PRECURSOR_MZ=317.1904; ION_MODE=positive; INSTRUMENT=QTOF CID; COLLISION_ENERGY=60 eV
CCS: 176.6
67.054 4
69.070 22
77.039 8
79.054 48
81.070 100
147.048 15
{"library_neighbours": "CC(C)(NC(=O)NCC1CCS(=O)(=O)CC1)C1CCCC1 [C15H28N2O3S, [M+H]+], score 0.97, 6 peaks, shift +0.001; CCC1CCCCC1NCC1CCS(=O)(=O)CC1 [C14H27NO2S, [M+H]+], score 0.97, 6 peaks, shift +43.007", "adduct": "[M+H]+", "candidate_formulas": "C15H28N2O3S (+3.4 ppm), C8H25FN8O2S (+8.2 ppm), C16H29O4P (+8.8 ppm); 22 CHNOPSFCl formulas within 10 ppm", "formula": "C15H28N2O3S", "smiles": "C(C)(C)N(CC1CCC1)C(=O)NCC1CCS(=O)(=O)CC1", "name": "3-(cyclobutylmethyl)-1-[(1,1-dioxo-1lambda6-thian-4-yl)methyl]-3-(propan-2-yl)urea"}
